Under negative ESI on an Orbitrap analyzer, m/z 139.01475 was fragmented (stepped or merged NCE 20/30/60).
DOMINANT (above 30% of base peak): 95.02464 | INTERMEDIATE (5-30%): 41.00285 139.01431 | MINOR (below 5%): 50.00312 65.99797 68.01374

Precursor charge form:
[M-H]-
Which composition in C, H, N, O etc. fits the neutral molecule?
C5H4N2O3
Top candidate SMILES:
O=C(O)c1c[nH]ncc1=O
What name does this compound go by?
5-hydroxypyridazine-4-carboxylic acid
